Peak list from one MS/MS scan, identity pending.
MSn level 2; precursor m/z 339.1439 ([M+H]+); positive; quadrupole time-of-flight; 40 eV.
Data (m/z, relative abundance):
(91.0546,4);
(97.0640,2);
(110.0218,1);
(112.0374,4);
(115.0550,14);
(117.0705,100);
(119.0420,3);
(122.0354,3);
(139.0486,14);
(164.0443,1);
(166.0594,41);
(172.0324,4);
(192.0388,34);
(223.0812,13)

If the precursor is [M+H]+, then M = 339.1439 - 1.0073 = 338.1366 Da.
Of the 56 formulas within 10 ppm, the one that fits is C16H17F3N4O (+3.5 ppm, RDBE 9).
Assign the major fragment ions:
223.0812 C7H10F3N4O+, loss of C9H8
192.0388 C6H5F3N3O+, loss of C10H13N
172.0324 C6H4F2N3O+, loss of C10H14FN
166.0594 C5H7F3N3+, loss of C11H11NO
91.0546 C7H7+, loss of C9H11F3N4O; benzyl/tropylium
Substructure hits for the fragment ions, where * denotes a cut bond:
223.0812 *N(C)C(=O)Nc1cnn(CC(F)(F)F)c1
192.0388 *C(=O)Nc1cnn(CC(F)(F)F)c1
166.0594 *Nc1cnn(CC(F)(F)F)c1
91.0546 *Cc1ccccc1*
ID: CN(C(=O)Nc1cnn(CC(F)(F)F)c1)C1CCc2ccccc21  FORMULA: C16H17F3N4O
